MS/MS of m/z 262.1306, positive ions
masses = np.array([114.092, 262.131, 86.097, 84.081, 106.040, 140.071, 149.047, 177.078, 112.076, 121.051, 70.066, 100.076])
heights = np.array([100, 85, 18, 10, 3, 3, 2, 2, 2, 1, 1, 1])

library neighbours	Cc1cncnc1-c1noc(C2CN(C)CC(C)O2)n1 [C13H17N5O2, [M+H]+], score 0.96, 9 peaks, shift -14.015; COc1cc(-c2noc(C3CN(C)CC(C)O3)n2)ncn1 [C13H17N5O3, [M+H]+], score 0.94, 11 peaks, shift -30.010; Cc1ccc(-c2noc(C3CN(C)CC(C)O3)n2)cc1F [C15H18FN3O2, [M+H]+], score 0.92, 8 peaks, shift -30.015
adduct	[M+H]+
candidate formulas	C12H15N5O2 (+2.9 ppm), C10H20N3O3P (-3.5 ppm), C11H20ClN3O2 (-4.1 ppm), C9H19ClF3N3 (+5.2 ppm), C7H16ClN9 (+6.1 ppm); 11 CHNOPSFCl formulas within 10 ppm
formula	C12H15N5O2
smiles	CC1CN(C)CC(c2nc(-c3ccncn3)no2)O1
name	(2R,6R)-2,4-dimethyl-6-[3-(pyrimidin-4-yl)-1,2,4-oxadiazol-5-yl]morpholine
instrument	Bruker timsTOF Pro 2
collision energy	20 eV
ccs	169.1
